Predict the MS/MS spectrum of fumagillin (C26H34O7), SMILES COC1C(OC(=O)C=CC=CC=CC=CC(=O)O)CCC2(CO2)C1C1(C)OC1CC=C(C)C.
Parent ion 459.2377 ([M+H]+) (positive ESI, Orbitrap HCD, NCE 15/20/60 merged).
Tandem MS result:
idx,mz,Int. %,ion
1,69.0695,24,C5H9+
2,79.0538,37,C6H7+
3,81.0695,15,C6H9+
4,91.0538,63,C7H7+
5,95.0488,23,C6H7O+
6,103.0538,46,C8H7+
7,105.0695,28,C8H9+
8,107.0852,16,C8H11+
9,109.0645,14,C7H9O+
10,121.0644,14,C8H9O+
11,125.0958,22,C8H13O+
12,131.0488,89,C9H7O+
13,131.0853,14,C10H11+
14,147.0803,15,C10H11O+
15,149.0594,23,C9H9O2+
16,177.0546,100,C10H9O3+
17,187.1480,21,C14H19+
18,197.1324,17,
19,215.1430,36,C15H19O+
20,233.1537,33,C15H21O2+
